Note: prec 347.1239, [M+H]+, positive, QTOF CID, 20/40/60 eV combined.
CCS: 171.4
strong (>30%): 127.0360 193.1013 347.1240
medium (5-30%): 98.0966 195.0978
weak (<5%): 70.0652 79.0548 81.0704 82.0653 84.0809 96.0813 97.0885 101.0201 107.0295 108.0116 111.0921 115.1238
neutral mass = 346.1163
precursor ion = C15H21F2N2O3S+
fragments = 127.0360 C7H5F2+, 98.0966 C6H12N+, 82.0653 C5H8N+
formula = C15H20F2N2O3S
rdbe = 6
groups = amide, sulfonamide, benzene ring, piperidine, aryl fluoride
smiles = CS(=O)(=O)NCC1CCCN(C(=O)Cc2c(F)cccc2F)C1
name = N-({1-[2-(2,6-difluorophenyl)acetyl]piperidin-3-yl}methyl)methanesulfonamide
